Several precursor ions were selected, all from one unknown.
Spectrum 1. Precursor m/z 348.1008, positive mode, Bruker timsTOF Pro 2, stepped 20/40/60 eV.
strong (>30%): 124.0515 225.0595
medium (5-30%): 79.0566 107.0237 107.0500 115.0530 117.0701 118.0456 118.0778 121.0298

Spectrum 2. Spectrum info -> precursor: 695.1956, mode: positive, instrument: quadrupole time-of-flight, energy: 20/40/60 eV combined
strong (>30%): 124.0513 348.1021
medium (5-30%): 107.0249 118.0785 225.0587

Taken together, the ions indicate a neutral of 347.0935 from 348.1008 as [M+H]+, 347.0942 from 695.1956 as [2M+H]+.
Question: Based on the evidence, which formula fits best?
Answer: C16H17N3O4S
Question: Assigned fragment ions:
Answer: from the [M+H]+ precursor, 225.0595 C11H13O3S+; 124.0515 C5H6N3O+; 118.0778 C9H10+; 117.0701 C9H9+; 115.0530 C9H7+
Question: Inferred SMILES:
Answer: CS(=O)(=O)c1ccc(C2(NC(=O)c3cccnn3)CCOC2)cc1
